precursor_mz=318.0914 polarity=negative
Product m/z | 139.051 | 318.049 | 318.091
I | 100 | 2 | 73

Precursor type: [M-H]-
What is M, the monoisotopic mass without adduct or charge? 319.0991
Formula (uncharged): C15H17N3O3S
Does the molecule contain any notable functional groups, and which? amide, methoxy, benzene ring
Give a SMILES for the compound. COc1ccc(Cc2nnc(NC(=O)C3CCCO3)s2)cc1
Which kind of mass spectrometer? Orbitrap ID-X
Collision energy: NCE 20/45/60 merged
